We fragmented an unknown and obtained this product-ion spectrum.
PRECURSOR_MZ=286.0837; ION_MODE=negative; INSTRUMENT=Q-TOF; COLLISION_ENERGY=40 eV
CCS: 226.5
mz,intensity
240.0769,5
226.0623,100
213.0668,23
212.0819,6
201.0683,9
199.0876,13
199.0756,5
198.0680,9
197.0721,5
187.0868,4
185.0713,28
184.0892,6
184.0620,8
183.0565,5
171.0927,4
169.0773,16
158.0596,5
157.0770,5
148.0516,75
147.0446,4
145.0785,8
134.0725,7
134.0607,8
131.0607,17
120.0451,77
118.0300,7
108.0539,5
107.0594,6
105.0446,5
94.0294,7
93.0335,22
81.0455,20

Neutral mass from [M-H]-: 286.0837 + 1.0073 = 287.0910 Da.
Exam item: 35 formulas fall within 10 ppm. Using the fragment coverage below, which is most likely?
C14H13N3O4 +1.3 ppm, 100%
C8H14N7O3P +4.9 ppm, 100%
C12H10FN7O -7.3 ppm, 96%
Rather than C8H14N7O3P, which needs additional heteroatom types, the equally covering C14H13N3O4 is selected (+1.3 ppm, RDBE 10).
Interpreting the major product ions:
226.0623 C12H8N3O2-, loss of C2H4O2
213.0668 C12H9N2O2-, loss of C2H3NO2
198.0680 C11H8N3O-, loss of C3H4O3
148.0516 C7H6N3O-, loss of C7H6O3
134.0607 C8H8NO-, loss of C6H4N2O3
120.0451 C7H6NO-, loss of C7H6N2O3
118.0300 C7H4NO-, loss of C7H8N2O3
93.0335 C6H5O-, loss of C8H7N3O3
81.0455 C4H5N2-, loss of C10H7NO4
Substructures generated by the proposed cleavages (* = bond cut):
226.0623 *c1ccc(C(=O)N2CCc3occc3C2*)nn1
148.0516 *CN(*)C(=O)c1ccc(C)nn1
120.0451 *C1c2ccoc2CCN1*
118.0300 *C1c2ccoc2CCN1*
ID: Cc1ccc(C(=O)N2CCc3occc3C2C(=O)O)nn1  FORMULA: C14H13N3O4
